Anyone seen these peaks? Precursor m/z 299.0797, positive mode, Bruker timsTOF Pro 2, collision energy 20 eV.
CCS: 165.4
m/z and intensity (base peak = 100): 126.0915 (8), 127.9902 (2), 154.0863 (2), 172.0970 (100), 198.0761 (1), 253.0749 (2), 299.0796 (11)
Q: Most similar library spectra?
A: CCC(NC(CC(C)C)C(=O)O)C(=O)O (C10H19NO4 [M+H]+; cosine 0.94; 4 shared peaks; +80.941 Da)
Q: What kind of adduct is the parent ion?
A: [M+H]+
Q: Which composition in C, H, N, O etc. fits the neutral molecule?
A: C13H15ClN2O4
Q: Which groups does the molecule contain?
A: carboxylic acid, amide, pyrrolidine, aryl chloride
Q: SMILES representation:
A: O=C(c1cc(Cl)c[nH]1)N1CC2COCCC2(C(=O)O)C1
Q: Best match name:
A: (3aS,7aS)-2-(4-chloro-1H-pyrrole-2-carbonyl)-octahydropyrano[3,4-c]pyrrole-7a-carboxylic acid
